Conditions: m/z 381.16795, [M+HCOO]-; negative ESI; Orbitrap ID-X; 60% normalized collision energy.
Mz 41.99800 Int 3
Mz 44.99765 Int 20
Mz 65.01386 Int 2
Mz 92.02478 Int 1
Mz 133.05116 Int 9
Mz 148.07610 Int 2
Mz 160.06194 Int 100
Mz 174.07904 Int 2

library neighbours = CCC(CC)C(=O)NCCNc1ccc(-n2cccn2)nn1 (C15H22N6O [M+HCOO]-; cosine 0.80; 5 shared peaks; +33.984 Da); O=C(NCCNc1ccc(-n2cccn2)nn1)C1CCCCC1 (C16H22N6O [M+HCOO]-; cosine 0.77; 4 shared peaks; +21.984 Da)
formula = C18H20N6O
precursor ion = C19H21N6O3-
fragments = 41.99800 CNO-
groups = amide, benzene ring, pyrazole, pyrimidine
smiles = CCc1ccc(C(=O)NCCNc2cc(-n3cccn3)ncn2)cc1
